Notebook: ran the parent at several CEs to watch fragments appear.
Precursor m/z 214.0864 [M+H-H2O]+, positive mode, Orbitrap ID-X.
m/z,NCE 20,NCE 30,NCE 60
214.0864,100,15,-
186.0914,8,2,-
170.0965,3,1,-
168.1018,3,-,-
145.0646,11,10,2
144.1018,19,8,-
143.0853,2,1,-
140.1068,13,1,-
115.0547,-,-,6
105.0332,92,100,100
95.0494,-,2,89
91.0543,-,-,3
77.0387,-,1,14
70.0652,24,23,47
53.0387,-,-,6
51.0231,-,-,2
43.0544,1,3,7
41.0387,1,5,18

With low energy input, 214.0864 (C13H12NO2+) is the prominent product ion; with high energy input, 105.0332 (C7H5O+) is.
- Peak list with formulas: 145.0646 C10H9O+, 105.0332 C7H5O+, 95.0494 C6H7O+, 77.0387 C6H5+, 70.0652 C4H8N+, 41.0387 C3H5+
- Molecular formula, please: C13H13NO3
- Identify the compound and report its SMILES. C1C2CN(C(=O)c3ccccc3)C1(C(=O)O)C2
